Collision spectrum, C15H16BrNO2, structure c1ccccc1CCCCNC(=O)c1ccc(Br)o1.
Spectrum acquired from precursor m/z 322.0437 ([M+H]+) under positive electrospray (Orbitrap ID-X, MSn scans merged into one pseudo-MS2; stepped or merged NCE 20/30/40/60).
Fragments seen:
```text
53.002 → 5 (C3HO+)
65.039 → 24
66.010 → 29 (C4H2O+)
91.054 → 57 (C7H7+)
116.933 → 48 (C3H2Br+)
121.065 → 4
133.101 → 3 (C10H13+)
172.923 → 100 (C5H2BrO2+)
189.950 → 21 (C5H5BrNO2+)
322.043 → 33 (C15H17BrNO2+)
```
